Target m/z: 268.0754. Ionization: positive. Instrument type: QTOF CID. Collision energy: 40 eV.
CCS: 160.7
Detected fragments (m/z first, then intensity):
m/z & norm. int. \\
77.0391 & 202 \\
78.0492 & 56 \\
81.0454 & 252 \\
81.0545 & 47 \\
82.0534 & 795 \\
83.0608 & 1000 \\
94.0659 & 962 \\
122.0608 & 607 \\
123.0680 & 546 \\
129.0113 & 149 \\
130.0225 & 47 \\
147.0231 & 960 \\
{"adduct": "[M+H]+", "diagnostic_ions": "77.0391 = phenyl", "formula": "C11H13N3O3S", "smiles": "Cc1cccc(NS(=O)(=O)c2cnn(C)c2)c1O"}
